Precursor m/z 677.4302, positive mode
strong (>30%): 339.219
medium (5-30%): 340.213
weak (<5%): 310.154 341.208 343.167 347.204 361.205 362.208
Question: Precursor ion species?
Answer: [2M+H]+
Question: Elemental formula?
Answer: C20H26N4O
Question: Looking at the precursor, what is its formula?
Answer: C40H53N8O2+
Question: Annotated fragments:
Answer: 339.219 C20H27N4O+
Question: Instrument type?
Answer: Bruker timsTOF Pro 2
Question: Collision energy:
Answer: 20 eV
Question: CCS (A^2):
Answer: 254.2
